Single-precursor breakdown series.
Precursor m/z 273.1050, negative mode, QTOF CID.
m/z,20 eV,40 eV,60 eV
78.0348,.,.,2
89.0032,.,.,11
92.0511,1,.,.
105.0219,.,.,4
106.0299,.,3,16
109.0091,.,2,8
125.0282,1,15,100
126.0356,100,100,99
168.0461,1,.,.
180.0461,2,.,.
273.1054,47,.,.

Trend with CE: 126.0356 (C6H5FNO-) dominant early, 125.0282 (C6H4FNO-) dominant late.
{"adduct": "[M-H]-", "fragments": "126.0356 C6H5FNO-; 125.0282 C6H4FNO-; 106.0299 C6H4NO-; 89.0032 C6HO-", "formula": "C15H15FN2O2", "smiles": "O=C(CCCc1ccccn1)Nc1cc(F)ccc1O", "name": "N-(5-fluoro-2-hydroxyphenyl)-4-(pyridin-2-yl)butanamide"}
